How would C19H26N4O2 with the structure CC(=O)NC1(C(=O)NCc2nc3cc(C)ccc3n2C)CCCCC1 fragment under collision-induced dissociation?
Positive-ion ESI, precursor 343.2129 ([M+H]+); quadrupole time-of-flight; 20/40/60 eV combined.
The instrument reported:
m/z,intensità,assegnazione
79.055,23,C6H7+
81.070,64,C6H9+
98.097,723,C6H12N+
117.058,27,
140.107,109,C8H14NO+
144.068,32,C9H8N2+
159.092,999,C10H11N2+
176.119,218,C10H14N3+
284.175,21,C17H22N3O+
301.203,22,C17H25N4O+
325.202,51,C19H25N4O+
343.214,914,C19H27N4O2+
CCS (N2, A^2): 185.4
